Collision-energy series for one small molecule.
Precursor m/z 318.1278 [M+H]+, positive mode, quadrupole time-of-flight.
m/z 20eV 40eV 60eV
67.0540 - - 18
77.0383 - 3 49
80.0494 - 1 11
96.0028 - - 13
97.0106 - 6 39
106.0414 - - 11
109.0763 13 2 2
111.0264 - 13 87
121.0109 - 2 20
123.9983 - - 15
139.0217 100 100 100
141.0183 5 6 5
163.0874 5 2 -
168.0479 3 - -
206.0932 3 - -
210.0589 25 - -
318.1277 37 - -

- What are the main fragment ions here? 210.0589 C10H12NO2S+; 139.0217 C7H7OS+; 121.0109 C7H5S+; 111.0264 C6H7S+; 109.0763 C6H9N2+; 97.0106 C5H5S+; 96.0028 C5H4S+; 80.0494 C5H6N+
- Give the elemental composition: C16H19N3O2S
- Compound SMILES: CCc1ccsc1C(=O)NCCC(=O)NCc1ccncc1
